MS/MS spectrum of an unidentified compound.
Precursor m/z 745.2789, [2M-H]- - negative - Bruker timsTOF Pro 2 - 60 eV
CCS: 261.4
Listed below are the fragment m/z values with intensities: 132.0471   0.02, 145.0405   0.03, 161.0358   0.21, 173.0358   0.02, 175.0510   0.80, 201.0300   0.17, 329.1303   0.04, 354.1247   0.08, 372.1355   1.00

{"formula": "C22H19N3O3", "smiles": "CC(NC(=O)Cn1c(=O)[nH]c(=O)c2ccccc21)c1ccc2ccccc2c1", "name": "2-(2,4-dioxo-1,2,3,4-tetrahydroquinazolin-1-yl)-N-[1-(naphthalen-2-yl)ethyl]acetamide"}
